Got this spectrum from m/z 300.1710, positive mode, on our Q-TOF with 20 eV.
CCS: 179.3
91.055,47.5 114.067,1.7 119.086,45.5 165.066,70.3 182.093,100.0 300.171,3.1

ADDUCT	[M+H]+
NEUTRAL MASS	299.1634
FORMULA	C17H21N3O2
GROUPS	amide; benzene ring
NAME	3-(5-cyclopropyl-1,3,4-oxadiazol-2-yl)-N-(1-phenylpropyl)propanamide
SMILES	CCC(NC(=O)CCc1nnc(C2CC2)o1)c1ccccc1
